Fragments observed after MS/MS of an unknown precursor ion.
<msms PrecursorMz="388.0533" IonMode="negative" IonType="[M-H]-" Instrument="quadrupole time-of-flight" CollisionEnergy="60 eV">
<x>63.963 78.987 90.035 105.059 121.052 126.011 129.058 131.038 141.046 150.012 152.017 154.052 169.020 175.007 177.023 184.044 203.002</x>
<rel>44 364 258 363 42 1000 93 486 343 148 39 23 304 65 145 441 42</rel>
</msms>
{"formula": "C18H16ClN3O3S", "smiles": "Cc1c(NC(=O)c2cnn(-c3ccccc3Cl)c2)cccc1S(C)(=O)=O", "name": "1-(2-chlorophenyl)-N-(3-methanesulfonyl-2-methylphenyl)-1H-pyrazole-4-carboxamide"}
